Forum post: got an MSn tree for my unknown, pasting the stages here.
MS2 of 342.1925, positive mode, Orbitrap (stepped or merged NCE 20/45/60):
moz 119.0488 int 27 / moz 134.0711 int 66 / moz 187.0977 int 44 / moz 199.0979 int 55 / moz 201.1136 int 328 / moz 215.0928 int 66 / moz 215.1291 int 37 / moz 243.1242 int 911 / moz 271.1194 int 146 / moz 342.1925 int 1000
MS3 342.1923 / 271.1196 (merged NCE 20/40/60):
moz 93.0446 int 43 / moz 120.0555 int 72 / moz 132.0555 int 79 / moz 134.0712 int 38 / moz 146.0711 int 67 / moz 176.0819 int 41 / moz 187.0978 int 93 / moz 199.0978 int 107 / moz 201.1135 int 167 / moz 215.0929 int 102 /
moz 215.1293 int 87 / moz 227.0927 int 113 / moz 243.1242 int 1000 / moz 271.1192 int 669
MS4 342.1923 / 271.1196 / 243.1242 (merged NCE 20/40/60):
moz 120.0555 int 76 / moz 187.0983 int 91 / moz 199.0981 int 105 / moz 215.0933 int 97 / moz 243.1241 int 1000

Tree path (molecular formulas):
C18H24N5O2+, minus C4H9N gives C14H15N4O2+, minus CO gives C13H15N4O+
1. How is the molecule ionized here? [M+H]+
2. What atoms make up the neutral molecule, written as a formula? C18H23N5O2
3. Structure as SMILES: N1(c2nccn3nc(C4CC4)cc23)CCOC(C(=O)N2CCCC2)C1
